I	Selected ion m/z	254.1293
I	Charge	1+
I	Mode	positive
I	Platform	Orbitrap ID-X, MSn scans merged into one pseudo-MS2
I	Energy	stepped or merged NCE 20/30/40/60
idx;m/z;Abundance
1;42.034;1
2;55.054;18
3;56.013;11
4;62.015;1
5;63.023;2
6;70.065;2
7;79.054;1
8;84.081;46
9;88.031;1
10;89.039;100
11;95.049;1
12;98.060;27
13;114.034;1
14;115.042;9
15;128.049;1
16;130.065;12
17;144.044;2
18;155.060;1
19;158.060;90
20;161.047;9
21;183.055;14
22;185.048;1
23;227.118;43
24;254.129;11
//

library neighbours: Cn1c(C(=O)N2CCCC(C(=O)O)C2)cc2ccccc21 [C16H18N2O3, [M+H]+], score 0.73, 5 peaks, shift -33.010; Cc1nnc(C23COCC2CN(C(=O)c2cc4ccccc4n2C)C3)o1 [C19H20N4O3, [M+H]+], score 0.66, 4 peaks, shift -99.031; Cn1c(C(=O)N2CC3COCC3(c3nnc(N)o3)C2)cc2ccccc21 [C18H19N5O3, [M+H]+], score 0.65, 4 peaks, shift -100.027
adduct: [M+H]+
formula: C15H15N3O
neutral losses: CHN (hydrogen cyanide) to 227.118, C4H9N (pyrrolidine) to 183.055
smiles: N#CCn1c(C(=O)N2CCCC2)cc2ccccc21
